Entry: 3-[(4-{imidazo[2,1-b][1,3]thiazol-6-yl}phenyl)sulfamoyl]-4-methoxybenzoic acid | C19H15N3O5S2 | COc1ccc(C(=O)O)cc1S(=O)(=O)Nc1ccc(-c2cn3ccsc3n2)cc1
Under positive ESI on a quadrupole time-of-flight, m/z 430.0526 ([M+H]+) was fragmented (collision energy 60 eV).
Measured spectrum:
strong (>30%): 188.0408 214.0437 [C11H8N3S+] 215.0514
medium (5-30%): 175.0333 187.0335 200.0291
Collision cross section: 193.5
